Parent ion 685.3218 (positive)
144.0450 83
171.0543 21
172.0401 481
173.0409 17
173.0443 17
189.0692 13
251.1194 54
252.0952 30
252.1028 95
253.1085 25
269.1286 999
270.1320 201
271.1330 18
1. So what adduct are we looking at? [2M+H]+
2. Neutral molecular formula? C19H22N2O4
3. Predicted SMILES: CCOC(=O)C1(NC(=O)c2cc3ccccc3c(=O)[nH]2)CCCCC1
4. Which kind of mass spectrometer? Bruker timsTOF Pro 2
5. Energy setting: 60 eV
6. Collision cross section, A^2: 253.5
